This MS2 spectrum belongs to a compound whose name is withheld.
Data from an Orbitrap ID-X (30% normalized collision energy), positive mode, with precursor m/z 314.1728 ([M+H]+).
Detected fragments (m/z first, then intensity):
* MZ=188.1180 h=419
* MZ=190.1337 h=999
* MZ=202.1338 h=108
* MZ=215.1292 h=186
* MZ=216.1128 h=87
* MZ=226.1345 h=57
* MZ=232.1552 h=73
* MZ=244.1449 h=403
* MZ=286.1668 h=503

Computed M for [M+H]+: 314.1728 - 1.0073 = 313.1655
Exam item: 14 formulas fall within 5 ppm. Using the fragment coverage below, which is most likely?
C15H19N7O +1.3 ppm, 100%
C12H20FN7O2 -2.3 ppm, 90%
C15H27N3S2 +2.8 ppm, 53%
C13H24N5O2P -4.0 ppm, 90%
Best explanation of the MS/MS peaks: C15H19N7O (+1.3 ppm, RDBE 10).
Diagnostic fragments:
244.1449 C14H18N3O+, loss of CH2N4
226.1345 C14H16N3+, loss of CH4N4O
216.1128 C12H14N3O+, loss of C3H6N4
202.1338 C12H16N3+, loss of C3H4N4O
190.1337 C11H16N3+, loss of C4H4N4O
188.1180 C11H14N3+, loss of C4H6N4O
Substructures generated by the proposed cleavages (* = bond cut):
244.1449 *CCC(=O)Nc1ccc2c(c1)nc(C(C)C)n2C
216.1128 *C(=O)Nc1ccc2c(c1)nc(C(C)C)n2C
190.1337 *Nc1ccc2c(c1)nc(C(C)C)n2C
188.1180 *Nc1ccc2c(c1)nc(C(C)C)n2C
Formula C15H19N7O - structure CC(C)c1nc2cc(NC(=O)CCn3cnnn3)ccc2n1C.
